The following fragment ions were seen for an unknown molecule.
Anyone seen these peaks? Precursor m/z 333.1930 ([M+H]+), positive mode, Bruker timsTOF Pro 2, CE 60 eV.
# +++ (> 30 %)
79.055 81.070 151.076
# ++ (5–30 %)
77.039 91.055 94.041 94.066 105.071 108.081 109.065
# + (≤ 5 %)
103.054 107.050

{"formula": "C17H24N4O3", "smiles": "COC1CN(C(=O)c2cc(C(C)C)oc2C)CC1c1cn(C)nn1", "name": "4-[(3S,4S)-4-methoxy-1-[2-methyl-5-(propan-2-yl)furan-3-carbonyl]pyrrolidin-3-yl]-1-methyl-1H-1,2,3-triazole"}
